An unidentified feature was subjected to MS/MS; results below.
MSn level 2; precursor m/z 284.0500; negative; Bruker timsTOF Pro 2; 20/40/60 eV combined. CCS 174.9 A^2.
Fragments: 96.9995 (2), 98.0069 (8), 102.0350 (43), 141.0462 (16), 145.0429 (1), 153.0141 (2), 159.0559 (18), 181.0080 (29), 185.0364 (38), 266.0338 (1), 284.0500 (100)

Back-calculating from [M-H]-, 284.0500 + 1.0073 yields a neutral mass of 285.0573 Da.
formula_candidates=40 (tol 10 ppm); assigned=C14H11N3O2S; error=+0.3 ppm; rdbe=11
Which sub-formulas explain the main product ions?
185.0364 C10H5N2O2-, loss of C4H5NS
181.0080 C7H5N2O2S-, loss of C7H5N
159.0559 C9H7N2O-, loss of C5H3NOS
141.0462 C9H5N2-, loss of C5H5NO2S
102.0350 C7H4N-, loss of C7H6N2O2S
98.0069 C4H4NS-, loss of C10H6N2O2
Which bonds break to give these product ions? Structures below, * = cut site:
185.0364 *C(=O)CNC(=O)c1ccc(C#N)cc1
181.0080 *C(=O)NCC(=O)Nc1ccsc1
159.0559 *CNC(=O)c1ccc(C#N)cc1
102.0350 *c1ccc(C#N)cc1
Answer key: 2-[(4-cyanophenyl)formamido]-N-(thiophen-3-yl)acetamide (C14H11N3O2S); SMILES N#Cc1ccc(C(=O)NCC(=O)Nc2ccsc2)cc1
